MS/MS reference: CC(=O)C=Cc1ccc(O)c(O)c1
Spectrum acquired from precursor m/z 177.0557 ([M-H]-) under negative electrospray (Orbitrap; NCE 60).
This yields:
- major [over 30%]: 133.0297 [C8H5O2-], 134.0376 [C8H6O2-], 135.0454 [C8H7O2-]
- moderate [5 to 30%]: 106.0425 [C7H6O-], 107.0503 [C7H7O-], 137.0247, 159.0455 [C10H7O2-], 161.0248 [C9H5O3-], 177.0563 [C10H9O3-]
- minor [up to 5%]: 145.0299 [C9H5O2-], 162.0327 [C9H6O3-], 176.0485
